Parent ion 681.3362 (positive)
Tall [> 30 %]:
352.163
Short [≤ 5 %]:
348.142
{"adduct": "[2M+Na]+", "neutral_mass": "329.1739", "formula": "C18H23N3O3", "fragments": "352.163 C18H23N3NaO3+", "instrument": "Bruker timsTOF Pro 2", "collision_energy": "20 eV", "ccs": "261.6"}
